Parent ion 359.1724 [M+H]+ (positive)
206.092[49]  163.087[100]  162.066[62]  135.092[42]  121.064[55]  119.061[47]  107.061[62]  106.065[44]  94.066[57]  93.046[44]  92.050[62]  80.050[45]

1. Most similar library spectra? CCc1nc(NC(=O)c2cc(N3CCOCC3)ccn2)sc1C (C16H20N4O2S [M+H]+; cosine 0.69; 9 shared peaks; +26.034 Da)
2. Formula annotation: C18H22N4O4
3. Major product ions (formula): 163.087 C9H11N2O+, 107.061 C6H7N2+, 92.050 C6H6N+
4. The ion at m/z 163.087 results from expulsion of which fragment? C9H12N2O3
5. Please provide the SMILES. C1CN(c2ccc(NC(=O)c3coc(C4CCOCC4)n3)nc2)CCO1
6. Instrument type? Bruker timsTOF Pro 2
7. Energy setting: 60 eV
8. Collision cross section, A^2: 195.9
